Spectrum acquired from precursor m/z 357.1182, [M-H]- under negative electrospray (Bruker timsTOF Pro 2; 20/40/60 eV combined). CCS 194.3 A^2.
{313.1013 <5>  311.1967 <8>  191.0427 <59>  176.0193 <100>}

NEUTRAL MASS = 358.1253
CANDIDATE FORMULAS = C15H17F3N4O3 (+0.6 ppm), C13H22N6O2S2 (+2.5 ppm), C18H16F2N4O2 (+3.8 ppm); 90 CHNOPSFCl formulas within 10 ppm
FORMULA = C15H17F3N4O3
FRAGMENTS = 313.1013 C14H14F3N3O2-
SMILES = C1C(NC(=O)Nc2cnc(C(F)(F)F)cc2OC)CC(=O)N1C1CC1
NAME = 3-(1-cyclopropyl-5-oxopyrrolidin-3-yl)-1-[4-methoxy-6-(trifluoromethyl)pyridin-3-yl]urea
